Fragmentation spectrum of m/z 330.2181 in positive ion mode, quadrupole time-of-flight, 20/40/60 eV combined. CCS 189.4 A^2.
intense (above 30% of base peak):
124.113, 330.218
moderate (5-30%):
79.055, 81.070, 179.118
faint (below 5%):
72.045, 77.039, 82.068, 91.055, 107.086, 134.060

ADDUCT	[M+H]+
CANDIDATE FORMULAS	C19H27N3O2 (+1.5 ppm), C16H28FN3O3 (-2.0 ppm), C9H28FN9OS (-4.0 ppm), C18H32ClNO2 (-4.1 ppm); 19 CHNOPSFCl formulas within 10 ppm
FORMULA	C19H27N3O2
FRAGMENTS	179.118 C10H15N2O+; 134.060 C8H8NO+; 124.113 C8H14N+; 107.086 C8H11+; 81.070 C6H9+; 79.055 C6H7+
SMILES	Cc1cc(NC(=O)C2CC3CCCCC3N2)ccc1C(=O)N(C)C
